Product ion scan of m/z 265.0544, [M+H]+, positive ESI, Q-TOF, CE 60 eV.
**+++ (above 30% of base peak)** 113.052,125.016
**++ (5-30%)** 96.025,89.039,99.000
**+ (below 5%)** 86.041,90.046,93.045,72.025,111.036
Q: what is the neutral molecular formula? C13H10ClFN2O. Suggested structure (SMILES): O=C(Cc1ccccc1Cl)Nc1ccncc1F. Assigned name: 2-(2-chlorophenyl)-N-(3-fluoropyridin-4-yl)acetamide.
